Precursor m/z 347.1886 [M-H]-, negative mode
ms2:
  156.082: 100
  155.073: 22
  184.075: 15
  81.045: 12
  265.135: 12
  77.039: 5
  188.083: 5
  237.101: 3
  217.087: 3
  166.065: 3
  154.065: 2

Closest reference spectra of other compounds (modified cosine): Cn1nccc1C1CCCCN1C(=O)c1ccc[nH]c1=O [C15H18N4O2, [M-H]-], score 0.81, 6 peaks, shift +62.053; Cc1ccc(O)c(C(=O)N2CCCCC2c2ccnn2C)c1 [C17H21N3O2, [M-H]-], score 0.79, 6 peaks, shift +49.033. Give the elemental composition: C21H24N4O. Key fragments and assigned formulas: 265.135 C17H17N2O-, 184.075 C12H10NO-, 156.082 C11H10N-, 155.073 C11H9N-, 81.045 C4H5N2-. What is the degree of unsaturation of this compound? 12. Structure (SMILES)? Cn1nccc1C1CCCCN1C(=O)c1ccc(Cc2ccccc2)[nH]1. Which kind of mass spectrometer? Bruker timsTOF Pro 2. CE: 60 eV. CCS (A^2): 186.2.
